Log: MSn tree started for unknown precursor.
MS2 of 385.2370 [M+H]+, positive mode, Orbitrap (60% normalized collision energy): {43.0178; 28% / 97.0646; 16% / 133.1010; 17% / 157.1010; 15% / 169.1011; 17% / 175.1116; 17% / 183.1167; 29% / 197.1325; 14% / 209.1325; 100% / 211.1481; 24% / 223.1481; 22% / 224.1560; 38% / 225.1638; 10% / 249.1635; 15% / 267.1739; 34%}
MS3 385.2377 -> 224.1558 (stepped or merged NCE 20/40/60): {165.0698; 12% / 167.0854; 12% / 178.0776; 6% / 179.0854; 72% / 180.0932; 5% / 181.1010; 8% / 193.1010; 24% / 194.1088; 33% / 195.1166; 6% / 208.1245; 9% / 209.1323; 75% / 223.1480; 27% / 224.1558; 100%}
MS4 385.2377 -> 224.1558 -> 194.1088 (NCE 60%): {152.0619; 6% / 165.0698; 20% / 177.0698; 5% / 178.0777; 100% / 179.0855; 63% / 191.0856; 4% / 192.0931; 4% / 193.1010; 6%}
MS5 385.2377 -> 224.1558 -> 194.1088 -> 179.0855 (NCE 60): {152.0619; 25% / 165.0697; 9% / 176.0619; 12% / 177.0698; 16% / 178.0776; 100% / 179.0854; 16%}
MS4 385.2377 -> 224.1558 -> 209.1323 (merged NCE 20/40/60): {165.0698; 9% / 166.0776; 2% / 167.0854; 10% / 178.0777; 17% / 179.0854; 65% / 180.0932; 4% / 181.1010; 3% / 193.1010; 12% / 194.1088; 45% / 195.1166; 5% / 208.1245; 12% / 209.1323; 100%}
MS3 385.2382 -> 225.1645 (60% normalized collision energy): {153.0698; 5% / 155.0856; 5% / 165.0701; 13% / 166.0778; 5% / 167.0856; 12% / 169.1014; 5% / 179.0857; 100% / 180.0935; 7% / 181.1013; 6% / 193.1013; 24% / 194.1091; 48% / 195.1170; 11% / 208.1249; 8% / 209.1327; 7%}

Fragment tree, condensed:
C24H33O4+ -(C7H13O4)-> C17H20+ -(C2H6)-> C15H14+ -(CH3)-> C14H11+
C24H33O4+ -(C7H13O4)-> C17H20+ -(CH3)-> C16H17+
C24H33O4+ -(C7H12O4)-> C17H21+
Question: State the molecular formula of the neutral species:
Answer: C24H32O4
Question: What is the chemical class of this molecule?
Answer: Lipids and lipid-like molecules > Steroids and steroid derivatives > Pregnane steroids
Question: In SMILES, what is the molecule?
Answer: CC(=O)OC1(C(C)=O)CCC2C3C=C(C)C4=CC(=O)CCC4(C)C3CCC21C
Question: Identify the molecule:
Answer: Megestrol acetate
